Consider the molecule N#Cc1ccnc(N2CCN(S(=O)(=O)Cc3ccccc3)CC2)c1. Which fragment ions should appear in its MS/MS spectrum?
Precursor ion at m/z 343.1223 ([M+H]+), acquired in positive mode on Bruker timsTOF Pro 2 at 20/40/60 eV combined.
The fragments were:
91.0546 100
146.0719 2
187.0989 6
279.1617 9
343.1230 7
